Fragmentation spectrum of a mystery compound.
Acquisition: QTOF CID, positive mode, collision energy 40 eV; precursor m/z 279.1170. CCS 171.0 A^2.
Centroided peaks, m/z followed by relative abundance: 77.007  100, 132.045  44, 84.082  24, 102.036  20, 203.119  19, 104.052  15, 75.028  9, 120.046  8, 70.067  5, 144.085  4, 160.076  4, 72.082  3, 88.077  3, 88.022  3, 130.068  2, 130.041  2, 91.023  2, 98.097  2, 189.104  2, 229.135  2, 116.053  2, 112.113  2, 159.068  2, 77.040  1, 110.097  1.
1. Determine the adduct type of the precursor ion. [M+H]+
2. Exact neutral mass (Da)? 278.1089
3. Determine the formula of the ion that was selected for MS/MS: C14H19N2O2S+
4. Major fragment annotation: 132.045 C8H6NO+, 84.082 C5H10N+, 77.007 C2H5OS+
5. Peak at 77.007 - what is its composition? C2H5OS+
6. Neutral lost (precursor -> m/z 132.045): C6H13NOS
7. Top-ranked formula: C14H18N2O2S
8. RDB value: 7
9. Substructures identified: tertiary amine; nitrile; benzene ring
10. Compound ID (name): 4-[3-(1-oxo-1lambda4-thiomorpholin-4-yl)propoxy]benzonitrile
11. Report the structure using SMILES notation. N#Cc1ccc(OCCCN2CCS(=O)CC2)cc1
